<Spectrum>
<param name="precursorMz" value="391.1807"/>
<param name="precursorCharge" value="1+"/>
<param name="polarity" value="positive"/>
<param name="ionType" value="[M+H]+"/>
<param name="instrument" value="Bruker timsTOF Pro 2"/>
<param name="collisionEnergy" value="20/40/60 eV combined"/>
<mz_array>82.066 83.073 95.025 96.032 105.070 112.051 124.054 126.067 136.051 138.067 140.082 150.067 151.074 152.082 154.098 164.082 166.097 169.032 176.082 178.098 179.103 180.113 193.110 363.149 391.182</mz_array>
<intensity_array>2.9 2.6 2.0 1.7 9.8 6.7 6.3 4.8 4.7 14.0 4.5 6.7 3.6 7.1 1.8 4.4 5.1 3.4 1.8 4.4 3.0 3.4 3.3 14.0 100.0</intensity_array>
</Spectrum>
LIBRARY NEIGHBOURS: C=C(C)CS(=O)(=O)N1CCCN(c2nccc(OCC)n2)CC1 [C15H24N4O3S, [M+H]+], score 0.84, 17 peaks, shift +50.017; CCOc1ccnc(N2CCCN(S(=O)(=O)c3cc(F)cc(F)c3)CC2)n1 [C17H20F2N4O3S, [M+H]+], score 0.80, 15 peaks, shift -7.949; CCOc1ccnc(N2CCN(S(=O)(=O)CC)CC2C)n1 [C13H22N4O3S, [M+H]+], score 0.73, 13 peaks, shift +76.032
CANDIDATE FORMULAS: C19H26N4O3S (+2.2 ppm), C25H27O2P (-3.7 ppm), C16H28Cl2N6O (+8.4 ppm); 104 CHNOPSFCl formulas within 10 ppm
FORMULA: C19H26N4O3S
SMILES: CCOc1ccnc(N2CCCN(S(=O)(=O)c3ccc(C)c(C)c3)CC2)n1
